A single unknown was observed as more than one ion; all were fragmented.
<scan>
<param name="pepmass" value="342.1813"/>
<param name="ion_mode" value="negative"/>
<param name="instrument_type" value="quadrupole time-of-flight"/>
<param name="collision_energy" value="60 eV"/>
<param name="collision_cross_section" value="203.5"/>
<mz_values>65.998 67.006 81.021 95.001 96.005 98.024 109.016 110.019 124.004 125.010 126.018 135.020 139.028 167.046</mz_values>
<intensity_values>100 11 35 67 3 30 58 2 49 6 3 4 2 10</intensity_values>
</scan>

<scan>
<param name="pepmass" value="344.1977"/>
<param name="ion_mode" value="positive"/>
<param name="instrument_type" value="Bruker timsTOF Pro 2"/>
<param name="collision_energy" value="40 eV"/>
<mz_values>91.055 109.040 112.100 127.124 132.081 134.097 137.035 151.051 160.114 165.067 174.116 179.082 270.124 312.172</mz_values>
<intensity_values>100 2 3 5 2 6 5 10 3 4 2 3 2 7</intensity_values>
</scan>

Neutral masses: 343.1886 from 342.1813 as [M-H]-, 343.1904 from 344.1977 as [M+H]+.
Formula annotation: C19H25N3O3
Fragment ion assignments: from the [M-H]- precursor, 124.004 C5H2NO3-; 109.016 C5H3NO2-; 95.001 C4HNO2-; 81.021 C4H3NO-; 65.998 C3NO-
Write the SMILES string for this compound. COC(=O)c1cnoc1CN1CCC(C)N(Cc2ccccc2)CC1
Exam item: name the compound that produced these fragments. methyl 5-[(4-benzyl-5-methyl-1,4-diazepan-1-yl)methyl]-1,2-oxazole-4-carboxylate
